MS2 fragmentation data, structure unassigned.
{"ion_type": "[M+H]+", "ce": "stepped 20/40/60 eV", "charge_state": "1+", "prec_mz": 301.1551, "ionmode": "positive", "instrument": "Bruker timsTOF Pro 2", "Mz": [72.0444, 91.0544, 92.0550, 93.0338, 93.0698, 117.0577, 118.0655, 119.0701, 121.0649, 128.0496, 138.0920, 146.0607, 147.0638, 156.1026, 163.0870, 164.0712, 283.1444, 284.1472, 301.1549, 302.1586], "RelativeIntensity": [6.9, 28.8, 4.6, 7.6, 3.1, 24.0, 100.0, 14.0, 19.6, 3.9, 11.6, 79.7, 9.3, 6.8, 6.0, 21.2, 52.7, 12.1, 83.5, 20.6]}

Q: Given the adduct [M+H]+, what is the neutral mass? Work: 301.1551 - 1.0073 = 300.1478 Da.
We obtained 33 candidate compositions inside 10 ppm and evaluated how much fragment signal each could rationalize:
C10H20N8OS -0.8 ppm, 85%
C17H20N2O3 +1.4 ppm, 89%
C11H21N6O2P +4.9 ppm, 85%
Highest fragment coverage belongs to C17H20N2O3, which deviates by +1.4 ppm and has RDBE 9.
Which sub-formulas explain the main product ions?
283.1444 C17H19N2O2+, loss of water (H2O)
146.0607 C9H8NO+, loss of C8H13NO2
118.0655 C8H8N+, loss of C9H13NO3
117.0577 C8H7N+, loss of C9H14NO3
91.0544 C7H7+, loss of C10H14N2O3
Structural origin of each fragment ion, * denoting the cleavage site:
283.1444 *C(=O)C1C2CCC(C2)C1NC(=O)C1CC1c1cccnc1
146.0607 *C(=O)C1CC1c1cccnc1
118.0655 *C1CC1c1cccnc1
117.0577 *C1CC1c1cccnc1
The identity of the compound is O=C(NC1C2CCC(C2)C1C(=O)O)C1CC1c1cccnc1, formula C17H20N2O3.
